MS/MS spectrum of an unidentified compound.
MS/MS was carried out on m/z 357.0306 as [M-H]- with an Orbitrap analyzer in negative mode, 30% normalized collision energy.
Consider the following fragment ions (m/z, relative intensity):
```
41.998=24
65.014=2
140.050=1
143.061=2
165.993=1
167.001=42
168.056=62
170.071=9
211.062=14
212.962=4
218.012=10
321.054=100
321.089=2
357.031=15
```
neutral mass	358.0388
precursor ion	C17H11Cl2N4O-
fragments	321.054 C17H10ClN4O-, 212.962 C8H3Cl2N2O-, 211.062 C11H7N4O-, 170.071 C10H8N3-, 168.056 C10H6N3-, 41.998 CNO-
neutral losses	ClH (hydrogen chloride) to 321.054
diagnostic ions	41.998 = cyanate
formula	C17H12Cl2N4O
rdbe	13
groups	amide; benzene ring; pyrazole; aryl chloride
smiles	O=C(NN=Cc1cn[nH]c1-c1ccccc1)c1ccc(Cl)cc1Cl
